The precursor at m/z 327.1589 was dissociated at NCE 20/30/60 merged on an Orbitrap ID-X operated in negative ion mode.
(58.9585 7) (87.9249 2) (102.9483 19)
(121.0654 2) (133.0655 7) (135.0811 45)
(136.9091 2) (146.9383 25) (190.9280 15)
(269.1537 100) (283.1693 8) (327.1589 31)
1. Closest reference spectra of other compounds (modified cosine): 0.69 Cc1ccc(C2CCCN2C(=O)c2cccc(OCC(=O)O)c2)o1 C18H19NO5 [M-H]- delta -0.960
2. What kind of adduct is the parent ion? [M-H]-
3. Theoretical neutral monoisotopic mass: 328.1675
4. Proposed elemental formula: C20H24O4
5. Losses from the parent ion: CO2 (carbon dioxide) to 283.1693
6. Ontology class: Benzenoids > Benzene and substituted derivatives > Diphenylmethanes
7. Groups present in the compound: carboxylic acid; phenol; benzene ring
8. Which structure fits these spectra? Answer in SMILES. Cc1cc(OCC(=O)O)cc(C)c1Cc1ccc(O)c(C(C)C)c1
9. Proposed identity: Sobetirome
